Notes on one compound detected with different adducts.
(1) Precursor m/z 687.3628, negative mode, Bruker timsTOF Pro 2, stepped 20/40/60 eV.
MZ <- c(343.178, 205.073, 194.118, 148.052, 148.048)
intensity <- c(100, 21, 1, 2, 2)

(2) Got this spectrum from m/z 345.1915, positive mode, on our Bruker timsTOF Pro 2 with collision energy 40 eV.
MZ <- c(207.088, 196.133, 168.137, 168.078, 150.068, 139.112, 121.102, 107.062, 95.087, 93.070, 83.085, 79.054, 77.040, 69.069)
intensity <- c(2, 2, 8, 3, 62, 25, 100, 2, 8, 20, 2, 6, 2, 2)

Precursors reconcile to 344.1850 from 687.3628 as [2M-H]-, 344.1842 from 345.1915 as [M+H]+.
1. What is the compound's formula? C18H24N4O3
2. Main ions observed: from the [2M-H]- precursor, 343.178 C18H23N4O3-; 205.073 C9H9N4O2-
3. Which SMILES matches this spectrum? O=C(CCC1CCCCC1)NCC(=O)Nc1ccc2[nH]c(=O)[nH]c2c1
